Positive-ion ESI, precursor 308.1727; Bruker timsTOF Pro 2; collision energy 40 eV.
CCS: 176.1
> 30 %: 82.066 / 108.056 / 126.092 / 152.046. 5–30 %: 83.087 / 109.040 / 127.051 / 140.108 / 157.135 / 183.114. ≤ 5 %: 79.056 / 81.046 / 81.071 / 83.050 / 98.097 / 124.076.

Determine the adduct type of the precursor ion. [M+H]+. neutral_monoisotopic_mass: 307.1644. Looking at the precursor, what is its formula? C14H22N5O3+. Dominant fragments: 183.114 C9H15N2O2+; 152.046 C6H6N3O2+; 140.108 C8H14NO+; 126.092 C7H12NO+; 109.040 C5H5N2O+; 108.056 C5H6N3+; 83.087 C6H11+; 82.066 C5H8N+. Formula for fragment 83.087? C6H11+. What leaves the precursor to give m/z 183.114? C5H7N3O. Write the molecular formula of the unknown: C14H21N5O3. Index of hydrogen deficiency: 7. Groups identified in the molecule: amide, methoxy, urea, piperidine, pyrimidine. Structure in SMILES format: CNC(=O)CC1CCN(C(=O)Nc2ccnc(OC)n2)CC1.
